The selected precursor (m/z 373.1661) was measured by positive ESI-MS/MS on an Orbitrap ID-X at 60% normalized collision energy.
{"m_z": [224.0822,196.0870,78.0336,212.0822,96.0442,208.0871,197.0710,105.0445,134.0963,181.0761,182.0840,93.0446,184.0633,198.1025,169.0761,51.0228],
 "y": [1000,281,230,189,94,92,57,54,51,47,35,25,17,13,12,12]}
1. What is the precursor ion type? [M+H]+
2. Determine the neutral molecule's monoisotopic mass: 372.1586
3. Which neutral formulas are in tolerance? C13H22FN8O2P (+0.2 ppm), C22H20N4O2 (+0.5 ppm), C15H26F2O8 (-2.0 ppm), C12H26F2N6OS2 (+2.9 ppm); 43 CHNOPSFCl formulas within 5 ppm
4. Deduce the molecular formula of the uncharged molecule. C22H20N4O2
5. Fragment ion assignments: 224.0822 C13H10N3O+, 212.0822 C12H10N3O+, 208.0871 C13H10N3+, 196.0870 C12H10N3+, 134.0963 C9H12N+
6. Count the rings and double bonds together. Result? 15
7. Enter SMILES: Cc1cccc(NC(=O)Cn2c(=O)n(-c3ccccc3)c3ncccc32)c1C
